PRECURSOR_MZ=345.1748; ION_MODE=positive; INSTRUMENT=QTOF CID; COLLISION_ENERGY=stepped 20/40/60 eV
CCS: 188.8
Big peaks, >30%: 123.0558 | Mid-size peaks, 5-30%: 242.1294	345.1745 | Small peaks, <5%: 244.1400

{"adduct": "[M+H]+", "neutral_mass": "344.1671", "precursor_ion": "C18H25N4OS+", "fragments": "242.1294 C14H16N3O+; 123.0558 C6H7N2O+", "formula": "C18H24N4OS", "smiles": "Cc1ccc(CN2CCSCC2)cc1NC(=O)c1cnn(C)c1C"}
